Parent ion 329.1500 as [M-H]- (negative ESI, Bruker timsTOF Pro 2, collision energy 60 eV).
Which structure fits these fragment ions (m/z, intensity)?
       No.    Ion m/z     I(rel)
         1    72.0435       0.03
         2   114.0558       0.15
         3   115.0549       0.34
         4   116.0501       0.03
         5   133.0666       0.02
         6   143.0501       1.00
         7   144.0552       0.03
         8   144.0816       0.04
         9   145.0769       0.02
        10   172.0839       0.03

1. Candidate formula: C18H22N2O4
2. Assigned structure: CC(=O)N1CCc2ccccc2C1CC(=O)N(CC(=O)O)C1CC1
